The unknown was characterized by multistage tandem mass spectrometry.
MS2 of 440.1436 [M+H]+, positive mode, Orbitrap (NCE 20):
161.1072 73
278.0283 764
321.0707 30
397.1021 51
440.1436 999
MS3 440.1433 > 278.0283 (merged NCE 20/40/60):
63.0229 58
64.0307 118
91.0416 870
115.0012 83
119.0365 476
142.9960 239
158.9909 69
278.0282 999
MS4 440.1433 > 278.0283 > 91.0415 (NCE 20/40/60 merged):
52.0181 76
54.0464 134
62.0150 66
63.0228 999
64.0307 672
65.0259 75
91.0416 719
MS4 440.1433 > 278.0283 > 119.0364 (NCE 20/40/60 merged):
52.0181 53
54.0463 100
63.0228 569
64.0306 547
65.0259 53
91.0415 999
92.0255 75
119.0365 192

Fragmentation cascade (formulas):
C23H23FN3O3S+ -(C10H14N2)-> C13H9FNO3S+ -(C7H4FO3S)-> C6H5N+
C23H23FN3O3S+ -(C10H14N2)-> C13H9FNO3S+ -(C6H4FO2S)-> C7H5NO+
{"formula": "C23H22FN3O3S", "smiles": "O=C(c1cccc(NS(=O)(=O)c2cccc(F)c2)c1)N1CCN(c2ccccc2)CC1"}
